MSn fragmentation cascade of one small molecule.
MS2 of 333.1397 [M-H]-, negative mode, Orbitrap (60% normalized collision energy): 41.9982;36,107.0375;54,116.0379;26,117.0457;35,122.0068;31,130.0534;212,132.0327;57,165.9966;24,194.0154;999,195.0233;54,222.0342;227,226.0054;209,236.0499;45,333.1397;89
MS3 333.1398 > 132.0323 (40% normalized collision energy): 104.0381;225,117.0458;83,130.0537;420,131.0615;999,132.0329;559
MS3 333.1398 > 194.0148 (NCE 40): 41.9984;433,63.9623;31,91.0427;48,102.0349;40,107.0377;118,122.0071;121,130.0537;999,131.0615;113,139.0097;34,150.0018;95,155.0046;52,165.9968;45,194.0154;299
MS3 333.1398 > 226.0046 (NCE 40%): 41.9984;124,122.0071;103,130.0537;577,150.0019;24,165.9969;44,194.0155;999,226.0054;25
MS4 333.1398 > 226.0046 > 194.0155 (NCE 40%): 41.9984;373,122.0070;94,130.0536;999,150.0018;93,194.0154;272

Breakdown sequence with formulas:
C16H21N4O2S- -(C8H15N2)-> C8H6N2O2S-
- Which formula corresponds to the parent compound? C16H22N4O2S
- Top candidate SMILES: O=S1(=O)N=C(CN2CCN(CC3CC3)CC2)Nc2ccccc21
